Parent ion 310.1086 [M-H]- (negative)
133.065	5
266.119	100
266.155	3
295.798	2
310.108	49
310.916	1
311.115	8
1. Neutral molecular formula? C18H17NO4
2. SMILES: O=C(O)c1ccc(CNC(=O)C2CCOc3ccccc32)cc1
3. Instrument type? Bruker timsTOF Pro 2
4. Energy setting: 20 eV
5. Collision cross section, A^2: 190.3
